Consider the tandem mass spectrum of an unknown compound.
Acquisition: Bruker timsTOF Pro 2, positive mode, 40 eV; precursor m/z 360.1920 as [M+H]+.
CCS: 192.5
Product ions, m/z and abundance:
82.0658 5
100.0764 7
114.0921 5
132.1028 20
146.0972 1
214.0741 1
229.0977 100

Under [M+H]+, neutral M equals 360.1920 - 1.0073 = 359.1847 Da.
Neutral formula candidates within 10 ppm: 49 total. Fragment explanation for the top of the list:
C19H25N3O4 +0.6 ppm, 100%
C17H30NO5P -4.0 ppm, 100%
C17H22FN7O -6.3 ppm, 100%
Result: C19H25N3O4 (+0.6 ppm, RDBE 9). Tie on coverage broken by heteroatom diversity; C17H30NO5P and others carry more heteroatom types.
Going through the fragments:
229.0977 C13H13N2O2+, loss of C6H13NO2
132.1028 C6H14NO2+, loss of C13H12N2O2
114.0921 C6H12NO+, loss of C13H14N2O3
100.0764 C5H10NO+, loss of C14H16N2O3
82.0658 C5H8N+, loss of C14H18N2O4
Bond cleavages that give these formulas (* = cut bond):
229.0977 *C(=O)c1nn(-c2cccc(C(C)C)c2)cc1O
132.1028 *N1CC(OC)CC1CO
114.0921 *CC1CC(OC)CN1*
Identified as COC1CC(CO)N(C(=O)c2nn(-c3cccc(C(C)C)c3)cc2O)C1 (molecular formula C19H25N3O4).
